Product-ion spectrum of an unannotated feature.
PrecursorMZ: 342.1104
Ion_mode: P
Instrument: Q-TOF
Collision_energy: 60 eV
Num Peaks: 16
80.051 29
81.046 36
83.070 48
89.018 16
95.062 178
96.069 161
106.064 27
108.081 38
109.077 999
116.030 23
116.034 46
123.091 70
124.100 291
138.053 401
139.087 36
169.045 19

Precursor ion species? [M+H]+. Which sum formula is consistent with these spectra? C12H18F3N3O3S. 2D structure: CCn1nc(C)c(S(=O)(=O)N2CCC(O)(C(F)(F)F)C2)c1C. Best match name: 1-[(1-ethyl-3,5-dimethyl-1H-pyrazol-4-yl)sulfonyl]-3-(trifluoromethyl)pyrrolidin-3-ol.
